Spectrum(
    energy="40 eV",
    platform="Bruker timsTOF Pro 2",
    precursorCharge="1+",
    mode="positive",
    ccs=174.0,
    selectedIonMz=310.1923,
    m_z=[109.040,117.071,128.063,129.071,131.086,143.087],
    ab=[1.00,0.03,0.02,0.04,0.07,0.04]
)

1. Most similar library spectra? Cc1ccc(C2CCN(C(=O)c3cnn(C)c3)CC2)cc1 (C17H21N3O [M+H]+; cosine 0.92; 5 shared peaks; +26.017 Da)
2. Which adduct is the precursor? [M+H]+
3. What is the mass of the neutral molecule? 309.1841
4. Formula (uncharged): C19H23N3O
5. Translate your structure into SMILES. Cn1cc(C(=O)N2CCCC3(CCCc4ccccc43)C2)cn1
